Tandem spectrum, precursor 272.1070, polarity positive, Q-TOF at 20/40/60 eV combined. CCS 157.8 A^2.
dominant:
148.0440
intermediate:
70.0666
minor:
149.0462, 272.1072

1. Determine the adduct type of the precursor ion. [M+H]+
2. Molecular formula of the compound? C11H17N3O3S
3. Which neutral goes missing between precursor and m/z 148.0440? C6H8N2O
4. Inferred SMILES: CC1CC1c1nc(C2CCCN2S(C)(=O)=O)no1
